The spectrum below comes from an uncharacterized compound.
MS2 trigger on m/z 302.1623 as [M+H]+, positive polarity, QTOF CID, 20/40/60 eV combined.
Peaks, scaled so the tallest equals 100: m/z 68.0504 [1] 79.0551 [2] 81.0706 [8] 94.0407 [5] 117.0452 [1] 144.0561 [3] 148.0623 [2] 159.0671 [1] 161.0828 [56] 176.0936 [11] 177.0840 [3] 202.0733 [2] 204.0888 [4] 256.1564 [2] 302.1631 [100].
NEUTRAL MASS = 301.1539
PRECURSOR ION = C15H20N5O2+
FRAGMENTS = 204.0888 C9H10N5O+, 176.0936 C8H10N5+, 161.0828 C8H9N4+, 94.0407 C4H4N3+, 81.0706 C6H9+
FORMULA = C15H19N5O2
RDBE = 9
GROUPS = aniline nitrogen; pyrimidine
SMILES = o1nc(-c2cnc(C3CC3)nc2N)nc1C1CCC(C)(C)O1
